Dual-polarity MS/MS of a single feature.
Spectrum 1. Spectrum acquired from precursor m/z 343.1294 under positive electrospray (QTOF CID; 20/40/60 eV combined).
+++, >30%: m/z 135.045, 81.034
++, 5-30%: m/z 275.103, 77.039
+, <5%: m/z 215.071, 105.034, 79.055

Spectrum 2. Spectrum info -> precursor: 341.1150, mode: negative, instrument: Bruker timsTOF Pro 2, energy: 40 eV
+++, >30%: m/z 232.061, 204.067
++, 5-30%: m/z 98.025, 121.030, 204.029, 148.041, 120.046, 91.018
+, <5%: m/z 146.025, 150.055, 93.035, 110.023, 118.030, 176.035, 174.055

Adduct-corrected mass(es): 342.1221 from 343.1294 as [M+H]+, 342.1223 from 341.1150 as [M-H]-.
Predicted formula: C18H18N2O5
Q: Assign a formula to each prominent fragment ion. from the [M+H]+ precursor, 275.103 C14H15N2O4+, 215.071 C13H11O3+, 135.045 C8H7O2+, 81.034 C5H5O+, 77.039 C6H5+
Annotated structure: O=C(NCc1ccc2c(c1)OCO2)C1CC(=O)N(Cc2ccco2)C1
